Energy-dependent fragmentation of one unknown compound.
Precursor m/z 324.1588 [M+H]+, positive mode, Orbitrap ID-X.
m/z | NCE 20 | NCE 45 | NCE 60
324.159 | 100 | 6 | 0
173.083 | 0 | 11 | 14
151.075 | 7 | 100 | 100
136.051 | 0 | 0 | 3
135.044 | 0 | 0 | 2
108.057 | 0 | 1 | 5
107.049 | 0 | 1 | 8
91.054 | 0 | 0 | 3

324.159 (C20H22NO3+) dominates at low energy and 151.075 (C9H11O2+) at high energy.
Fragment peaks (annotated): 173.083 C11H11NO+, 151.075 C9H11O2+
Elemental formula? C20H21NO3
Any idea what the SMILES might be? COc1ccc(CCc2cc(=O)c3ccccc3n2C)cc1OC
